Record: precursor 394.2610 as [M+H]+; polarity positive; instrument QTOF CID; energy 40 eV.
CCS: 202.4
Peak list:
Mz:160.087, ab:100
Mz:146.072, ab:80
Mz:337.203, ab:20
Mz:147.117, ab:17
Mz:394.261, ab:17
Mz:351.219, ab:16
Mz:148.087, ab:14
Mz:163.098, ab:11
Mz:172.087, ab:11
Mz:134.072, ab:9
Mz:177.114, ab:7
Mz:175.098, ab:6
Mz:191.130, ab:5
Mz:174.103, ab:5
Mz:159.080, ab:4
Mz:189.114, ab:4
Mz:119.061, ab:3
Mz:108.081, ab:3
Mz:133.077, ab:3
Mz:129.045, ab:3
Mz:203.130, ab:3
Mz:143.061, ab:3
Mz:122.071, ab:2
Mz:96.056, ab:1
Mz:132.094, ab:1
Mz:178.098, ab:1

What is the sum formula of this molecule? C23H31N5O. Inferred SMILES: CN1CC(c2ccnc(N)n2)C2(C1)CN(C(=O)Cc1ccc(C(C)(C)C)cc1)C2.
